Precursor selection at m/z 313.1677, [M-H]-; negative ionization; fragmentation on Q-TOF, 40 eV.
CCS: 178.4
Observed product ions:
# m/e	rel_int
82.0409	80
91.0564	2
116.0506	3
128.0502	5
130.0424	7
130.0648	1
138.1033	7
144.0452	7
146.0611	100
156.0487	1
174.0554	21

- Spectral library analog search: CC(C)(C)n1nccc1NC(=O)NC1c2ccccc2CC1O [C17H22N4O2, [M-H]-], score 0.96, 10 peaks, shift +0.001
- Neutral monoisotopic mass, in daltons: 314.1743
- Neutral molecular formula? C17H22N4O2
- Interpreted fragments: 174.0554 C10H8NO2-; 146.0611 C9H8NO-; 82.0409 C3H4N3-
- In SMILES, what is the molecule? CCCCn1nccc1NC(=O)NC1c2ccccc2CC1O
